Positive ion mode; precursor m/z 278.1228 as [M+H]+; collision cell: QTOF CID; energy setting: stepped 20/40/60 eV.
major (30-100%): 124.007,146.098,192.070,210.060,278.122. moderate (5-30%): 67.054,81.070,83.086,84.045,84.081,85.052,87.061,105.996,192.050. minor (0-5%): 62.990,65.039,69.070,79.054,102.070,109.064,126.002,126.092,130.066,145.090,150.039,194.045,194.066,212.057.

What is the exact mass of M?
277.1148
Precursor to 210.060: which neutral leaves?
C5H8
Anyone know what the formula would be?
C12H20FNO3S
Structure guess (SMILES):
O=C(CS(=O)(=O)C1CCCC1)NC1CC(CF)C1
